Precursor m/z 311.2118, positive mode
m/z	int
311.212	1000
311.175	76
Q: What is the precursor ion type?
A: [M+H]+
Q: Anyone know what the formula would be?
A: C20H26N2O
Q: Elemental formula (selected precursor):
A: C20H27N2O+
Q: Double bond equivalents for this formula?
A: 9
Q: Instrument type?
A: Orbitrap ID-X
Q: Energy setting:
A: NCE 20%
